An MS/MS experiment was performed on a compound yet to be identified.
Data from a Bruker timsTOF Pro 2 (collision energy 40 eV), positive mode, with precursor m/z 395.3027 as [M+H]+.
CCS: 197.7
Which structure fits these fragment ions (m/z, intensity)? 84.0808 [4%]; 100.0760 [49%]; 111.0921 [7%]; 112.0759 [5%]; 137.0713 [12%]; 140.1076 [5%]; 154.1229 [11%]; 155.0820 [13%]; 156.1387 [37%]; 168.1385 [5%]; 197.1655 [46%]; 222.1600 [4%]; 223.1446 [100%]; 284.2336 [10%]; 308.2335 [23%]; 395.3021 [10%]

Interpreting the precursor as [M+H]+ gives M = 395.3027 - 1.0073, i.e. 394.2954 Da.
20 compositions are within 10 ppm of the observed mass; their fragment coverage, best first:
C21H38N4O3 +2.6 ppm, 99%
C15H39N8O2P +5.2 ppm, 62%
C17H34N10O +9.4 ppm, 61%
C19H37F3N4O +8.8 ppm, 59%
Assigned: C21H38N4O3; ppm error +2.6; rings + double bonds 5.
Consistent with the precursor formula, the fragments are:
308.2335 C17H30N3O2+, loss of morpholine (C4H9NO)
284.2336 C15H30N3O2+, loss of C6H9NO
223.1446 C12H19N2O2+, loss of C9H20N2O
197.1655 C11H21N2O+, loss of C10H18N2O2
156.1387 C9H18NO+, loss of C12H21N3O2
155.0820 C7H11N2O2+, loss of C14H28N2O
154.1229 C9H16NO+, loss of C12H23N3O2
137.0713 C7H9N2O+, loss of C14H30N2O2
100.0760 C5H10NO+, loss of C16H29N3O2; methylene-morpholinium
Q: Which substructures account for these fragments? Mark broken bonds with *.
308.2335 *CC(NC(=O)C1CCCN(C(=O)NC2CCCC2)C1)C(C)C
284.2336 *N1CCCC(C(=O)NC(CN2CCOCC2)C(C)C)C1
223.1446 *C(=O)C1CCCN(C(=O)NC2CCCC2)C1
197.1655 *C1CCCN(C(=O)NC2CCCC2)C1
What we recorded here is N1-cyclopentyl-N3-[3-methyl-1-(morpholin-4-yl)butan-2-yl]piperidine-1,3-dicarboxamide, with formula C21H38N4O3 and SMILES CC(C)C(CN1CCOCC1)NC(=O)C1CCCN(C(=O)NC2CCCC2)C1.
